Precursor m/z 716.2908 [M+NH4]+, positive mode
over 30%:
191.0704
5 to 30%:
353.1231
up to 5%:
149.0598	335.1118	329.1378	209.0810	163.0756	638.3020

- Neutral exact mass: 698.2575
- Anyone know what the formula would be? C36H42O14
- Identify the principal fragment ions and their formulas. 353.1231 C17H21O8+, 335.1118 C17H19O7+, 191.0704 C11H11O3+, 149.0598 C9H9O2+
- What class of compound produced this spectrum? Phenylpropanoids and polyketides > Diarylheptanoids > Linear diarylheptanoids
- Structure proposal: c1cc(CCC(=O)CC(CCc2ccc(O)c(O)c2)OC2OC(COC(=O)C=Cc3ccc(OC)c(OC)c3)C(O)C(O)C2O)cc(O)c1O
- Instrument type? Orbitrap ID-X
- Which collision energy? NCE 20%
